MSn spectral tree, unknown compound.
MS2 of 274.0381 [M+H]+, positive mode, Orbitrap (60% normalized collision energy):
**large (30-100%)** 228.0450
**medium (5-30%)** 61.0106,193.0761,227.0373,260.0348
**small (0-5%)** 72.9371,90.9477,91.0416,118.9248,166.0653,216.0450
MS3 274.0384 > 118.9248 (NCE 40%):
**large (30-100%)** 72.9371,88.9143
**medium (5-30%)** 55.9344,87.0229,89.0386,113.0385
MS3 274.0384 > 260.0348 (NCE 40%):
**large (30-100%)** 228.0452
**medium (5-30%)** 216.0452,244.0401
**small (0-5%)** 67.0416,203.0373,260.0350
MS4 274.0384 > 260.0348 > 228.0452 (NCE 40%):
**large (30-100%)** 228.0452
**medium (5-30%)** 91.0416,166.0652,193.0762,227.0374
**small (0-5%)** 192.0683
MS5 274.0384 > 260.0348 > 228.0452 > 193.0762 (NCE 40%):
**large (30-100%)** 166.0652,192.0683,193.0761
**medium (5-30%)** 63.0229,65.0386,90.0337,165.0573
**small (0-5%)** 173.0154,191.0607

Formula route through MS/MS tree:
C13H9ClN3O2+ -(N)-> C13H9ClN2O2+ -(O2)-> C13H9ClN2+ -(Cl)-> C13H9N2+
{"formula": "C13H8ClN3O2", "smiles": "O=[N+]([O-])c1ccc2nc(-c3ccc(Cl)cc3)[nH]c2c1"}
